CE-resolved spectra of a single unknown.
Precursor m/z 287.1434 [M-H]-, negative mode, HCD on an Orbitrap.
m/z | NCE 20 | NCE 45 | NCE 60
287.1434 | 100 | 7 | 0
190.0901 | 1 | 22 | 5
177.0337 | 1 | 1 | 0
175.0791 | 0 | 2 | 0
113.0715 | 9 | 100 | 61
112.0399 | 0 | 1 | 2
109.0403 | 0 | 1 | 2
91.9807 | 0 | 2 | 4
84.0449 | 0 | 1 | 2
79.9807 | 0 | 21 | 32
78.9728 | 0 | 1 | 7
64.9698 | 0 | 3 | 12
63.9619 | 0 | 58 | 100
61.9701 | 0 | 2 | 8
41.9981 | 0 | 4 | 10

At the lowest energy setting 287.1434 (C13H23N2O3S-) is the base peak; at the highest, 63.9619 (O2S-) is.
Question: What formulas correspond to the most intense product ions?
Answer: 190.0901 C8H16NO2S-, 113.0715 C5H9N2O-, 79.9807 H2NO2S-, 64.9698 HO2S-, 63.9619 O2S-, 41.9981 CNO-
Question: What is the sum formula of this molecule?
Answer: C13H24N2O3S
Question: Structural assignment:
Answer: O=C1CC(CNS(=O)(=O)CCC2CCCCC2)CN1
